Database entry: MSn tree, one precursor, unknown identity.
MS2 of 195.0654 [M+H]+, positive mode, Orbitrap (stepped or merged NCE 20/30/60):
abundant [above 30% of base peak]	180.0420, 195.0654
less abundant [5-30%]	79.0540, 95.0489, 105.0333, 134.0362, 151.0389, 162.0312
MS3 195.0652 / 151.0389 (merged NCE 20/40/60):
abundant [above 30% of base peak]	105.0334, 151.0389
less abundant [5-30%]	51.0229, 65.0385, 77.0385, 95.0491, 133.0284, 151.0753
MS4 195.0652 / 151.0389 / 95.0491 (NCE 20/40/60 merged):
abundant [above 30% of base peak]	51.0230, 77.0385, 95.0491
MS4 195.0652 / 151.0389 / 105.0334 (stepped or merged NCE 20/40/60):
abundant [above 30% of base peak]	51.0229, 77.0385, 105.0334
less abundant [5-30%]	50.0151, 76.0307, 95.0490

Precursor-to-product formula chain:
C10H11O4+, minus C2H4O gives C8H7O3+, minus C2O2 gives C6H7O+
C10H11O4+, minus C2H4O gives C8H7O3+, minus CH2O2 gives C7H5O+
Deduce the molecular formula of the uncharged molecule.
C10H10O4
Annotated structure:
c1cc(OC)c(OC)c2c1COC2=O
Name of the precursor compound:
Meconin
